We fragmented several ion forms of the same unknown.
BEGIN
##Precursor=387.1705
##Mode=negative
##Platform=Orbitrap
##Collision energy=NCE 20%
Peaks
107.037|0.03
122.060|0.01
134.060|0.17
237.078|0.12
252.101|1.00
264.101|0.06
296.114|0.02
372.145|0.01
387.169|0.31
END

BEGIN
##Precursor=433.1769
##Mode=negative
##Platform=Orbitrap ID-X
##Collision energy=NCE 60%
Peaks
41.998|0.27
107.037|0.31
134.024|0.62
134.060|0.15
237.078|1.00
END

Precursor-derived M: 388.1778 from 387.1705 as [M-H]-; 388.1787 from 433.1769 as [M+HCOO]-.
FORMULA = C24H24N2O3
FRAGMENTS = from the [M+HCOO]- precursor, 41.998 CNO-
SMILES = COc1ccc(NC(=O)C(Cc2ccccc2)NC(=O)c2ccc(C)cc2)cc1
